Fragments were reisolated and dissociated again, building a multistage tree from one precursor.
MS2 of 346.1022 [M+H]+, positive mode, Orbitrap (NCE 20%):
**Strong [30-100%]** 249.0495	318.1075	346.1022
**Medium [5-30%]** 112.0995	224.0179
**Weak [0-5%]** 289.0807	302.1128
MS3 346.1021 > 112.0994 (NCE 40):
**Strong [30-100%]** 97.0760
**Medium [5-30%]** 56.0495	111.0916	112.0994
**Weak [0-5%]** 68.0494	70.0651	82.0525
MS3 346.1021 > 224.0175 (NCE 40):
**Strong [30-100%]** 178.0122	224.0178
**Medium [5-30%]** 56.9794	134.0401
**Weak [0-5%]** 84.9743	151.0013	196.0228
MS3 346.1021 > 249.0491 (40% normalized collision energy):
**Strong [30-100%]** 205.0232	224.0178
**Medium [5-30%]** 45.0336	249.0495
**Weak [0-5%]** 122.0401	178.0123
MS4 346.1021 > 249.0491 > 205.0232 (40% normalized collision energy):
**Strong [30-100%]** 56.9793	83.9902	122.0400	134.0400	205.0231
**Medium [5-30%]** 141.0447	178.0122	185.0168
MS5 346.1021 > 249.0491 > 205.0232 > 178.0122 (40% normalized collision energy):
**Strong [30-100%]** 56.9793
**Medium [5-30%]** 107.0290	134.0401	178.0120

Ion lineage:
C17H17FN3O2S+ -(C11H5FNO2S)-> C6H12N2+
C17H17FN3O2S+ -(C5H7NO)-> C12H10FN2OS+ -(C2H4O)-> C10H6FN2S+ -(CHN)-> C9H5FNS+
FORMULA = C17H16FN3O2S
SMILES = c1cc(-c2nc(C(=O)N3CCN(C4CC4)C(=O)C3)cs2)ccc1F
